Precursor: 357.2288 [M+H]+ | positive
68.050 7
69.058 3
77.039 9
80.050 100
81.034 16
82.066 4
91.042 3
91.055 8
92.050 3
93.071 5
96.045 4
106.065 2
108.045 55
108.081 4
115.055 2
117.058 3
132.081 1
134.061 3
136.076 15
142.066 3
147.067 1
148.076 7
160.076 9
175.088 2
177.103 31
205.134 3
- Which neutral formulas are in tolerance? C12H30ClFN8O (0.0 ppm), C20H28N4O2 (+0.8 ppm), C17H32ClF3N2 (+2.6 ppm), C18H27F3N4 (+7.7 ppm), C16H24N10 (+8.4 ppm); 33 CHNOPSFCl formulas within 10 ppm
- Neutral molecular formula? C20H28N4O2
- Annotated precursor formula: C20H29N4O2+
- Structure, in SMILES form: CCOc1cccc(CN2CCC(Oc3ccnc(CN(C)C)c3)C2)n1
- MS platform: Bruker timsTOF Pro 2
- Energy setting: 60 eV
- Collision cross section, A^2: 181.3
